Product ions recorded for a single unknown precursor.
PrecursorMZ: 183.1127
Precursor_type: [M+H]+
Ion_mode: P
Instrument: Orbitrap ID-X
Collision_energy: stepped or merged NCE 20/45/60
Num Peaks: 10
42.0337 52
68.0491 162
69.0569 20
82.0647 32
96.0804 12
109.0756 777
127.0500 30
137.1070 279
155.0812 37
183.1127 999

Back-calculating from [M+H]+, 183.1127 - 1.0073 yields a neutral mass of 182.1054 Da.
Within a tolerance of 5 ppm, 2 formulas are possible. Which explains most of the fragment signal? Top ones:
C9H14N2O2 -0.6 ppm, 100%
C4H15ClN6 +4.1 ppm, 0%
Discriminating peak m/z 109.0756: C9H14N2O2 explains as C6H9N2+; C4H15ClN6 has no candidate.
The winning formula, C9H14N2O2, shows a -0.6 ppm deviation and RDBE 4.
Main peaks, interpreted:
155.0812 C7H11N2O2+, loss of ethylene (C2H4)
137.1070 C8H13N2+, loss of formic acid (or H2O + CO) (CH2O2)
109.0756 C6H9N2+, loss of C3H6O2 (methyl acetate or propionic acid)
Our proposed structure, CCn1nc(C)c(CC(=O)O)c1C, matches the formula C9H14N2O2.
